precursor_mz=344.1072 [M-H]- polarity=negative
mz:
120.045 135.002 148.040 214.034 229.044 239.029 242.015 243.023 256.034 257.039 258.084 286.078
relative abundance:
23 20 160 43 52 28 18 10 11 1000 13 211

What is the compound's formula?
C17H19N3O3S
Major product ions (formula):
286.078 C15H14N2O2S-; 257.039 C13H9N2O2S-; 229.044 C12H9N2OS-; 148.040 C8H6NO2-
Single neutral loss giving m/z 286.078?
C2H4NO
Structure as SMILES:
CCSc1ccc(C(=O)Nc2ccc(OCC(N)=O)cc2C)cn1
Instrument:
Bruker timsTOF Pro 2
Which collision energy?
40 eV
Collision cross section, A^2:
193.2
